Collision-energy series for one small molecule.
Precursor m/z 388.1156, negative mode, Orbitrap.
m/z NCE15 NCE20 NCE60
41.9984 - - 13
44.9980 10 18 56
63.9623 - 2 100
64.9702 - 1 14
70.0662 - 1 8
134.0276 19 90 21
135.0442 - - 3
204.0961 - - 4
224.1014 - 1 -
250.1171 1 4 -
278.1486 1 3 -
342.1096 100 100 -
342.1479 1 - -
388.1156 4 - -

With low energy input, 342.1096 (C12H19F3N3O3S-) is the prominent product ion; with high energy input, 63.9623 (O2S-) is.
- Precursor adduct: [M+HCOO]-
- What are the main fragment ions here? 342.1096 C12H19F3N3O3S-; 134.0276 C4H8NO2S-; 64.9702 HO2S-; 63.9623 O2S-; 41.9984 CNO-
- Determine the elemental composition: C12H20F3N3O3S
- Output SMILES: O=C(NCC1CCN(CC(F)(F)F)C1)N1CCS(=O)(=O)CC1
